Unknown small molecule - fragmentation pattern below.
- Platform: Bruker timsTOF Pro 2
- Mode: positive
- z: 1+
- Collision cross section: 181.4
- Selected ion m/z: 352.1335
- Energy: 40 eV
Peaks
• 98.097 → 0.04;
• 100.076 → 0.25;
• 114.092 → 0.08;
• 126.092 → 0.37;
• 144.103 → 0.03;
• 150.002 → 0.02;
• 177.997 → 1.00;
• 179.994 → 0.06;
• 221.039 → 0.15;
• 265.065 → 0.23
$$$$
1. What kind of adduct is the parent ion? [M+H]+
2. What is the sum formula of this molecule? C16H21N3O4S
3. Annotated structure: o1ccc(-c2nc(C(=O)N(C)CC(O)CN3CCOCC3)cs2)c1
4. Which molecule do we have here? 2-(furan-3-yl)-N-[2-hydroxy-3-(morpholin-4-yl)propyl]-N-methyl-1,3-thiazole-4-carboxamide
